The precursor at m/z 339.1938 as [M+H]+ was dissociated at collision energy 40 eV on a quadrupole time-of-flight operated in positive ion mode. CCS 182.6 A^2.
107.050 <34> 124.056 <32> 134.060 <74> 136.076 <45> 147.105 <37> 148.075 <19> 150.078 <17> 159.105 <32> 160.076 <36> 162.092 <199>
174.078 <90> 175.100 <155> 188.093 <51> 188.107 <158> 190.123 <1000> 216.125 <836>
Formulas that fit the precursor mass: C18H22N6O (+3.0 ppm), C16H32FO2PS (+6.1 ppm), C15H32ClN2O2P (-7.3 ppm); 34 CHNOPSFCl formulas within 10 ppm
Candidate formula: C18H22N6O
Formula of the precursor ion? C18H23N6O+
What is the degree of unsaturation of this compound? 11
Assigned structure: COc1cccc(N2CCCC(Nc3ncnc4c3cnn4C)C2)c1
So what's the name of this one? 1-(3-methoxyphenyl)-N-{1-methyl-1H-pyrazolo[3,4-d]pyrimidin-4-yl}piperidin-3-amine
